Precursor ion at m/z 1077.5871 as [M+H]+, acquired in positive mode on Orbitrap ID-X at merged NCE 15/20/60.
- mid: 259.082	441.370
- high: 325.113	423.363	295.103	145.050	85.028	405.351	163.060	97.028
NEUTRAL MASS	1076.5767
FORMULA	C53H88O22
NP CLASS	Terpenoids > Triterpenoids > Oleanane triterpenoids
SMILES	CC1(C)CCC2(COC3OC(CO)C(O)C(O)C3O)C(O)CC3(C)C(=CCC4C5(C)CCC(OC6OC(COC7OC(COC8OCC(O)C(O)C8O)C(O)C(O)C7O)C(O)C(O)C6O)C(C)(C)C5CCC43C)C2C1
REPORTED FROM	Gymnema sylvestre
